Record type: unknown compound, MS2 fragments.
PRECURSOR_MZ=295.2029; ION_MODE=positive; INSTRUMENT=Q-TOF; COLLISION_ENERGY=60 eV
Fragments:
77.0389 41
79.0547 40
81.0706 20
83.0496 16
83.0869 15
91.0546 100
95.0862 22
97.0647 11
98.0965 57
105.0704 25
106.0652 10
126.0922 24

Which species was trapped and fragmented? [M+H]+. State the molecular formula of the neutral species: C16H26N2O3. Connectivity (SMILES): CCC1CCCN1C(=O)C(=O)NC1C2CCOC2C1(C)C.
